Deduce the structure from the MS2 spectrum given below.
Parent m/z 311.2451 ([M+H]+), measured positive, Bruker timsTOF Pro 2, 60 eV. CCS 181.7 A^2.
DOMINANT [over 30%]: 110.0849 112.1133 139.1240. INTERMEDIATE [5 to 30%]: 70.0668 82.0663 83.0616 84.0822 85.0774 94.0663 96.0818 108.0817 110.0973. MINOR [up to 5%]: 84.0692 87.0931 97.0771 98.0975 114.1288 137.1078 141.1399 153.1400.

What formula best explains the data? C16H30N4O2
Which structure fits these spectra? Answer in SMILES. CC(C)NC(=O)N1CCN(C2CCCN(C(C)C)C2=O)CC1
